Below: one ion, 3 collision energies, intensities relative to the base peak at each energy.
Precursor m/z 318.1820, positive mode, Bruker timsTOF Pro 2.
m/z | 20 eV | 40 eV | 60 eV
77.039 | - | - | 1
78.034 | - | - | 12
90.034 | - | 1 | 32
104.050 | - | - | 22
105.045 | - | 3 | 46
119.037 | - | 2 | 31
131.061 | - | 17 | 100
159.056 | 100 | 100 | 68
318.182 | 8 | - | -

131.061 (C8H7N2+) becomes the base peak at high energy, while 159.056 (C9H7N2O+) holds that role at low energy.
Question: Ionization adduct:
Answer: [M+H]+
Question: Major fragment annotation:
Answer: 159.056 C9H7N2O+, 131.061 C8H7N2+, 78.034 C5H4N+
Question: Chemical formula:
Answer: C17H23N3O3
Question: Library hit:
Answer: methyl 3-(1-{3-methylimidazo[1,5-a]pyridin-1-yl}-N-(2-methylpropyl)formamido)propanoate
Question: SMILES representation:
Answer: COC(=O)CCN(CC(C)C)C(=O)c1nc(C)n2ccccc12
